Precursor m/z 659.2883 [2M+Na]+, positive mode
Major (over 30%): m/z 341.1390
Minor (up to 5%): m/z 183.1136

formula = C16H19FN4O2
rdbe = 9
instrument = Bruker timsTOF Pro 2
collision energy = stepped 20/40/60 eV
ccs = 241.6
